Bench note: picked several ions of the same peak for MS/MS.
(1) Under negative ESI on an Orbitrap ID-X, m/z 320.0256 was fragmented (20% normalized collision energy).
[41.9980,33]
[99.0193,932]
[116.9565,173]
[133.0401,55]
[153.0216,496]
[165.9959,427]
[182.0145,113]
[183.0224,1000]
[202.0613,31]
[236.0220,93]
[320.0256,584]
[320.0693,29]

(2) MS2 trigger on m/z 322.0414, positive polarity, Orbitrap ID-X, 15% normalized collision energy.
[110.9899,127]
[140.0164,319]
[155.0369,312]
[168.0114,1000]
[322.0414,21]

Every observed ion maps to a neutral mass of 321.0329 from 320.0256 as [M-H]-, 321.0341 from 322.0414 as [M+H]+.
Question: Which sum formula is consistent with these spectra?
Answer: C14H12ClN3O2S
Question: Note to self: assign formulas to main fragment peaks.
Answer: from the [M+H]+ precursor, 168.0114 C7H6NO2S+, 155.0369 C7H8ClN2+, 140.0164 C6H6NOS+, 110.9899 C5H3OS+
Question: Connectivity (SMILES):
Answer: O=C(CNC(=O)c1cccs1)NN=Cc1cccc(Cl)c1
